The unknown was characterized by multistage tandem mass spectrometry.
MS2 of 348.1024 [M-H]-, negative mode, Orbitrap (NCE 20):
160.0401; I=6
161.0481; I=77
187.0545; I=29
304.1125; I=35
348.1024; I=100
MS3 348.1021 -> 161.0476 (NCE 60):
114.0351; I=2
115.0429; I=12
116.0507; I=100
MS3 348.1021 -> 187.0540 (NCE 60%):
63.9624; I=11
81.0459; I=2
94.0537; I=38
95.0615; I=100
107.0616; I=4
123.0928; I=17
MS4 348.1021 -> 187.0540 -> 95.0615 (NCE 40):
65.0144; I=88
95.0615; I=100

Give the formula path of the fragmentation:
C16H18N3O4S- -(C7H11N2O2S)-> C9H7NO2-
C16H18N3O4S- -(C9H7NO2)-> C7H11N2O2S- -(C2H4O2S)-> C5H7N2-
Formula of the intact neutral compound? C16H19N3O4S. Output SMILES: CCn1nc(C)c(S(=O)(=O)N2CCc3cc(C(=O)O)ccc32)c1C.
